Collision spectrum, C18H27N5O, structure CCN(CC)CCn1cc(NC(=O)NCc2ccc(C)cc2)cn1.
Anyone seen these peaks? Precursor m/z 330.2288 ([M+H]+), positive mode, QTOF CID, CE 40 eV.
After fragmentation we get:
BIG PEAKS (above 30% of base peak) at m/z 100.113 [C6H14N+].
MID-SIZE PEAKS (5-30%) at m/z 72.081 [C4H10N+].
Ion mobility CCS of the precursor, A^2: 191.7
